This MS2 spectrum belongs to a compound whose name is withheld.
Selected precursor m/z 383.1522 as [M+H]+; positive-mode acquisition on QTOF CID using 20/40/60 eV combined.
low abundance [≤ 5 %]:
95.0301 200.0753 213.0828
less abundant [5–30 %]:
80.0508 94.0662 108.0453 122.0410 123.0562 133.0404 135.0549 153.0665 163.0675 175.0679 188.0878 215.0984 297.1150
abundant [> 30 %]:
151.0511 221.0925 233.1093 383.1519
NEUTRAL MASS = 382.1441
PRECURSOR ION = C20H20FN4O3+
FRAGMENTS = 233.1093 C13H14FN2O+; 221.0925 C11H13N2O3+; 215.0984 C13H12FN2+; 175.0679 C10H8FN2+; 163.0675 C9H8FN2+
FORMULA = C20H19FN4O3
RDBE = 13
GROUPS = amide; benzene ring; pyridine; pyrazole; aryl fluoride
SMILES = O=C(NCc1ccnc(O)c1)C1CCOC1c1cnn(-c2ccccc2F)c1
